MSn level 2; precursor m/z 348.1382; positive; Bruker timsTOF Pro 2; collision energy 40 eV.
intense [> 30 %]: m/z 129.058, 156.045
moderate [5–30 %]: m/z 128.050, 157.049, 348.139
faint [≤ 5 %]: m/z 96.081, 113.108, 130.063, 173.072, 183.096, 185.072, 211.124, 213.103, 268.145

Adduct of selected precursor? [M+H]+. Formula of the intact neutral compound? C17H21N3O3S. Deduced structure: CS(=O)(=O)N1CCC(CNC(=O)c2ccc3ncccc3c2)CC1. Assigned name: N-[(1-methanesulfonylpiperidin-4-yl)methyl]quinoline-6-carboxamide.
